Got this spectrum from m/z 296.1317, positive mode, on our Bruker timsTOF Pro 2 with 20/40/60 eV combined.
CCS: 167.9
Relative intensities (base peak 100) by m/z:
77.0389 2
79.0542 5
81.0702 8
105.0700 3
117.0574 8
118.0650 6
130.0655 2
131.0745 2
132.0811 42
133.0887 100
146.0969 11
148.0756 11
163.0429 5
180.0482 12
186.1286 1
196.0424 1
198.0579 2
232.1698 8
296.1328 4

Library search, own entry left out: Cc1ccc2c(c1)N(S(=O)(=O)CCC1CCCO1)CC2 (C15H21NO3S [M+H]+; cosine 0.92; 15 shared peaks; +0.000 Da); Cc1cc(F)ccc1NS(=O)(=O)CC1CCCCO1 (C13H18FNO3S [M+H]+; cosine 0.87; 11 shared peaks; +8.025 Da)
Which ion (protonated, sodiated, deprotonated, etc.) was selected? [M+H]+
Best-fit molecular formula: C15H21NO3S
SMILES: Cc1cccc2c1N(S(=O)(=O)CCC1CCCO1)CC2
Proposed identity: 7-methyl-1-[2-(oxolan-2-yl)ethanesulfonyl]-2,3-dihydro-1H-indole
